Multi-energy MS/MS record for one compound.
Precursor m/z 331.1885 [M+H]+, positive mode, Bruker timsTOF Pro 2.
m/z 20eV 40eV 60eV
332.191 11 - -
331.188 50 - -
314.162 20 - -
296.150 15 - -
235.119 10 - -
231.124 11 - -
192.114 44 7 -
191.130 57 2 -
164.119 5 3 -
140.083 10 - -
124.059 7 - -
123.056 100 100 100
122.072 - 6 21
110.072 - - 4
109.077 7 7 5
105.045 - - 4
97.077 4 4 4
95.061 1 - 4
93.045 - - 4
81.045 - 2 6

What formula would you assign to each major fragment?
314.162 C16H20N5O2+, 296.150 C16H18N5O+, 235.119 C11H15N4O2+, 192.114 C10H14N3O+, 191.130 C10H15N4+, 140.083 C6H10N3O+, 123.056 C6H7N2O+, 122.072 C6H8N3+
Formula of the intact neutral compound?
C16H22N6O2
Annotation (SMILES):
CCn1nccc1C1NC(=O)CCC1NC(=O)c1cc(C)nn1C
